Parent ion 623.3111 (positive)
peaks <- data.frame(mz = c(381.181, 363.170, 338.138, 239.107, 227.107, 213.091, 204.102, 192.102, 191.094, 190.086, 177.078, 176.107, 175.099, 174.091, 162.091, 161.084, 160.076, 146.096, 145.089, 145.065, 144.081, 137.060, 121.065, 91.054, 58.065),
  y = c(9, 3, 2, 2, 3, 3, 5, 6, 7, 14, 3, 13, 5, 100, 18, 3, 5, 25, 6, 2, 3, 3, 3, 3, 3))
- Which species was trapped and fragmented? [M+H]+
- What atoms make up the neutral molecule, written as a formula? C38H42N2O6
- formula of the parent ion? C38H43N2O6+
- Diagnostic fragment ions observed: 121.065 = methoxybenzyl, 91.054 = benzyl/tropylium
- Chemical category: Lignans, neolignans and related compounds
- What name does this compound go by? tetrandrine
- Molecular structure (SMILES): COc1ccc2cc1Oc1ccc(cc1)CC1c3cc(c(OC)cc3CCN1C)Oc1c(OC)c(OC)cc3c1C(C2)N(C)CC3
- MS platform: Orbitrap ID-X
- CE: 60% (normalized)
